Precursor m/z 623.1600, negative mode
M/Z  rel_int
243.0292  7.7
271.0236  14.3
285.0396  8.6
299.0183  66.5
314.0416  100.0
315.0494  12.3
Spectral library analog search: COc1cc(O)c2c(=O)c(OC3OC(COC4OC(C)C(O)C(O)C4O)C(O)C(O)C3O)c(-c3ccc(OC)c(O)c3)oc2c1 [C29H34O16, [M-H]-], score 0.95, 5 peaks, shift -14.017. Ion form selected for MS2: [M-H]-. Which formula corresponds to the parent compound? C28H32O16. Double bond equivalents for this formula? 13. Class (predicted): Phenylpropanoids and polyketides > Flavonoids > Flavonoid glycosides. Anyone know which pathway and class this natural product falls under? Shikimates and Phenylpropanoids; Flavonoids; Flavonols. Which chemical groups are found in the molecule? phenol; alcohol; methoxy; glycoside; benzene ring. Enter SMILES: COc1cc(-c2oc3cc(O)cc(O)c3c(=O)c2OC2OC(CO)C(O)C(O)C2OC2OC(C)C(O)C(O)C2O)ccc1O. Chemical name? Isorhamnetin 3-neohesperidoside. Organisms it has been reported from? Calendula officinalis, Zea mays. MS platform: Orbitrap ID-X. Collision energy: NCE 45%.
